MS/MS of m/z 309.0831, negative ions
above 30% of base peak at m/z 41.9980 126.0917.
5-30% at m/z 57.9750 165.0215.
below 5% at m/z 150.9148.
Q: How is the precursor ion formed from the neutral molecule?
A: [M-H]-
Q: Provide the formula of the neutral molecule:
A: C15H19ClN2OS
Q: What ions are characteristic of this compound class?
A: 41.9980 = cyanate
Q: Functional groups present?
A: amide, aniline nitrogen, benzene ring, aryl chloride
Q: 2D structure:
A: Cc1ccc(NC(=S)NC(=O)C2CCCCC2)cc1Cl
Q: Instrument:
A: Orbitrap ID-X
Q: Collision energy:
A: 60% (normalized)
